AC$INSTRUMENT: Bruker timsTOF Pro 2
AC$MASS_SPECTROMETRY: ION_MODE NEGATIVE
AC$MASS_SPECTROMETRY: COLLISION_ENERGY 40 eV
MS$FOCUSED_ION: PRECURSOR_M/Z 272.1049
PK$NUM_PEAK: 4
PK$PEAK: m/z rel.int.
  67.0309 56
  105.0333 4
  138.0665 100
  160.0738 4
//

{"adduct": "[M-H]-", "formula": "C14H15N3O3", "fragments": "138.0665 C6H8N3O-; 105.0333 C7H5O-; 67.0309 C3H3N2-", "smiles": "CC(C(=O)NCc1cccc(C(=O)O)c1)n1cccn1", "name": "3-{[2-(1H-pyrazol-1-yl)propanamido]methyl}benzoic acid"}
